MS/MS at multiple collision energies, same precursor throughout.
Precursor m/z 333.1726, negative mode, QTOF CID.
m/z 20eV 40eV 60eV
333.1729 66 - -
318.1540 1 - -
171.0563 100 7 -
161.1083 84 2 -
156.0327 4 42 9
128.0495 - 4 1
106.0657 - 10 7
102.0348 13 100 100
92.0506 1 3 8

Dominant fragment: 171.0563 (C10H7N2O-) at low energy, 102.0348 (C7H4N-) at high energy.
Question: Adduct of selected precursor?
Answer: [M-H]-
Question: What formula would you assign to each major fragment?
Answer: 171.0563 C10H7N2O-; 161.1083 C10H13N2-; 156.0327 C9H4N2O-; 102.0348 C7H4N-
Question: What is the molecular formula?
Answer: C20H22N4O
Question: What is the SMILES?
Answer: CC(NC(=O)N1CCN(c2ccccc2)CC1)c1ccc(C#N)cc1
Question: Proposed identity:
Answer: N-[1-(4-cyanophenyl)ethyl]-4-phenylpiperazine-1-carboxamide
